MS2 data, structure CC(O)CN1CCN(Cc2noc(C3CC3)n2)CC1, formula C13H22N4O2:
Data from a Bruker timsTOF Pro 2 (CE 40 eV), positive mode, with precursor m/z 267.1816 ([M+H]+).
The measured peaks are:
• 98.0844 — 1.00 C5H10N2+;
• 157.1343 — 0.50 C8H17N2O+;
• 114.0921 — 0.41 C6H12NO+;
• 97.0765 — 0.27 C5H9N2+;
• 70.0653 — 0.25 C4H8N+;
• 100.0762 — 0.20 C5H10NO+;
• 142.1110 — 0.10 C7H14N2O+;
• 82.0651 — 0.08 C5H8N+;
• 113.1077 — 0.07 C6H13N2+;
• 84.0809 — 0.06 C5H10N+;
• 83.0605 — 0.06 C4H7N2+;
• 155.1179 — 0.06 C8H15N2O+
Collision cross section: 167.5
